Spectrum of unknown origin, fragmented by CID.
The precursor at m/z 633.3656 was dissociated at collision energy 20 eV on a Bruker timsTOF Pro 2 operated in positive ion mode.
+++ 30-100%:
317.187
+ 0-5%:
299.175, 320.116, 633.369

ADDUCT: [2M+H]+
NEUTRAL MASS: 316.1787
PRECURSOR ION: C36H49N4O6+
FRAGMENTS: 317.187 C18H25N2O3+, 299.175 C18H23N2O2+
FORMULA: C18H24N2O3
RDBE: 8
GROUPS: amide, lactam, benzene ring
SMILES: C1CCC(Oc2cccc(C(=O)NCC3CCCC(=O)N3)c2)C1
NAME: 3-(cyclopentyloxy)-N-{[(2R)-6-oxopiperidin-2-yl]methyl}benzamide
